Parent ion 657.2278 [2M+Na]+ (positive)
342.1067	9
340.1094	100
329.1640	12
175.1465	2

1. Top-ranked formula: C16H19N3O2S
2. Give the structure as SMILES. O=C(Nc1csnc1-c1ccccc1)N1CCC(CO)CC1
3. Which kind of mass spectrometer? Bruker timsTOF Pro 2
4. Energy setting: 20 eV
5. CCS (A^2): 245.7
